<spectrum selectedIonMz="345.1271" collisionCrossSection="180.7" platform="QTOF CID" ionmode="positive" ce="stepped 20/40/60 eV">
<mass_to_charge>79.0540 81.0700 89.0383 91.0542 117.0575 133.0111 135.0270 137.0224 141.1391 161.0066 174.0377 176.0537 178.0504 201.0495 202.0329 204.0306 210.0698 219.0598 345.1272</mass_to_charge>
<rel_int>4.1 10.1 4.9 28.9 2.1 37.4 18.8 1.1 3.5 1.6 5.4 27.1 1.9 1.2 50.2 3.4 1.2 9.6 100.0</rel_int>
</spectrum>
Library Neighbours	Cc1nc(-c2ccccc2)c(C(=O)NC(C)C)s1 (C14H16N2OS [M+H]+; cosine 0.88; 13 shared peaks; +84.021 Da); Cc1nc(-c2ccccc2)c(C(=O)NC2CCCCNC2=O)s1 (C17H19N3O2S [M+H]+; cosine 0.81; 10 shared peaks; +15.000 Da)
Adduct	[M+H]+
Formula	C18H20N2O3S
Fragments	219.0598 C11H11N2OS+; 202.0329 C11H8NOS+; 176.0537 C10H10NS+; 174.0377 C10H8NS+; 91.0542 C7H7+; 89.0383 C7H5+; 81.0700 C6H9+; 79.0540 C6H7+
Rdbe	10
Smiles	Cc1nc(-c2ccccc2)c(C(=O)NC2CCC(C(=O)O)CC2)s1
